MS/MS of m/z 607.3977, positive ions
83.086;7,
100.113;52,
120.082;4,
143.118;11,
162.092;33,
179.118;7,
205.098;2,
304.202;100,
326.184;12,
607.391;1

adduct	[2M+H]+
formula	C17H25N3O2
precursor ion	C34H51N6O4+
fragments	304.202 C17H26N3O2+; 179.118 C10H15N2O+; 162.092 C10H12NO+; 143.118 C7H15N2O+; 120.082 C8H10N+; 100.113 C6H14N+; 83.086 C6H11+
groups	amide; urea; benzene ring
smiles	CC(=O)Nc1cccc(C(C)NC(=O)NC2CCCCC2)c1
instrument	Bruker timsTOF Pro 2
collision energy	stepped 20/40/60 eV
ccs	247.8
